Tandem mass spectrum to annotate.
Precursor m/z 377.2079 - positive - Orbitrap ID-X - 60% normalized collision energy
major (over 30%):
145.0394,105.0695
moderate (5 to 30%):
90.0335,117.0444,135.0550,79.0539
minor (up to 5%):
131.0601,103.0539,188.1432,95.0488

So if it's [M+H]+, the molecule itself is 377.2079 - 1.0073 = 376.2006 Da.
formula_candidates=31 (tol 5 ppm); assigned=C21H24N6O; error=-1.4 ppm; rdbe=13
Interpreting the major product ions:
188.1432 C13H18N+, loss of C8H7N5O
105.0695 C8H9+, loss of C13H16N6O
103.0539 C8H7+, loss of C13H18N6O
90.0335 C6H4N+, loss of C15H21N5O
79.0539 C6H7+, loss of C15H18N6O
Structural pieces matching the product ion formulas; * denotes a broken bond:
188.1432 *CC1CCN(CCc2ccccc2)C1
105.0695 *CCc1ccccc1
103.0539 *CCc1ccccc1
79.0539 *c1ccccc1
Structure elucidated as C1CC(CNC(=O)c2ccc(-n3cnnn3)cc2)CN1CCc1ccccc1; its formula is C21H24N6O.
